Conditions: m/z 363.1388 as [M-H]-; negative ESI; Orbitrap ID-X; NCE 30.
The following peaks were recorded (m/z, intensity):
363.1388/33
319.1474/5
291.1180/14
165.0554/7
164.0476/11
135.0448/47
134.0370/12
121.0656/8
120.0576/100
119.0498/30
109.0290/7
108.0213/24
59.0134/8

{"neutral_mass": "364.1475", "diagnostic_ions": "59.0134 = acetate or sugar cross-ring ion", "formula": "C23H21FO3", "smiles": "Cc1ccc(-c2ccc(F)cc2COc2ccc(CCC(=O)O)cc2)cc1"}
